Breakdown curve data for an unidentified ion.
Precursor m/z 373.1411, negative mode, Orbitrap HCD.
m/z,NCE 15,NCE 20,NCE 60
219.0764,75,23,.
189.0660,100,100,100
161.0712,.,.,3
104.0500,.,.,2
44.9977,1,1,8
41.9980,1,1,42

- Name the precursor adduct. [M+HCOO]-
- MolecularFormula: C18H20N2O4
- Putative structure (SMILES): O=C(NC(CO)C(=O)NCc1ccccc1)OCc1ccccc1
